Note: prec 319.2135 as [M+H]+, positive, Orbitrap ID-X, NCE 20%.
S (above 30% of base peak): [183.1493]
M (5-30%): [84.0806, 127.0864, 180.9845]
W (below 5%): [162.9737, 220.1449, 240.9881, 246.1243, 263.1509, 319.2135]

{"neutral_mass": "318.2056", "precursor_ion": "C17H27N4O2+", "fragments": "220.1449 C12H18N3O+, 183.1493 C10H19N2O+, 127.0864 C6H11N2O+, 84.0806 C5H10N+", "formula": "C17H26N4O2", "rdbe": "7", "groups": "urea, pyrrolidine", "smiles": "CC(C)(C)NC(=O)N1CCC(COc2ccc(C3CC3)nn2)C1", "name": "N-tert-butyl-3-{[(6-cyclopropylpyridazin-3-yl)oxy]methyl}pyrrolidine-1-carboxamide"}
